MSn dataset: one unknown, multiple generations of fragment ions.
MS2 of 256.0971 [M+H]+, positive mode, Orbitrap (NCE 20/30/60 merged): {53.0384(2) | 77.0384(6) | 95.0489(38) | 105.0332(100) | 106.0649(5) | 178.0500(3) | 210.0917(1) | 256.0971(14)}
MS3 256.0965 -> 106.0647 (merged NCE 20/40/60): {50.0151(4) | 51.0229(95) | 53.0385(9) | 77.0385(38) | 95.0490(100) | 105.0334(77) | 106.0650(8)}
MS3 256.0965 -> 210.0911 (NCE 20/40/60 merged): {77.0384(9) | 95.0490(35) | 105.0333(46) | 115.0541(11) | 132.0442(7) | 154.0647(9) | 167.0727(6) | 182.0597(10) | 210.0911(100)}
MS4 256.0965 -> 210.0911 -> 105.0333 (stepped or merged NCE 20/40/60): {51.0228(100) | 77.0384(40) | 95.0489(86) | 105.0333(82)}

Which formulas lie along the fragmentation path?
C15H14NO3+ -(C8H6O3)-> C7H8N+
C15H14NO3+ -(CH2O2)-> C14H12NO+ -(C7H7N)-> C7H5O+
FORMULA	C15H13NO3
CLASS	Organooxygen compounds / Carbonyl compounds
SMILES	O=C(c1ccccc1)c1ccc2n1CCC2C(=O)O
NAME	Ketorolac
